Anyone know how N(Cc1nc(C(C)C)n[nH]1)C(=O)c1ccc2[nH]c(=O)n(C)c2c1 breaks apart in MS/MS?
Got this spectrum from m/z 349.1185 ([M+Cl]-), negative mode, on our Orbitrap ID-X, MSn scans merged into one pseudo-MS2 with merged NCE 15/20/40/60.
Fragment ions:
Dominant: [147.0564,190.0622,313.1418]
Intermediate: [41.9983,132.0330,139.0989,157.0282,172.0516]
